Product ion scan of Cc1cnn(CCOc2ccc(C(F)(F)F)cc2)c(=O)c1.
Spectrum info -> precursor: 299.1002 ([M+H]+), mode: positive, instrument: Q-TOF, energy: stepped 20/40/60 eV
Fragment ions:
abundant [over 30%]: 137.0716
less abundant [5 to 30%]: 109.0763; 111.0557; 299.1007
CCS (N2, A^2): 165.1
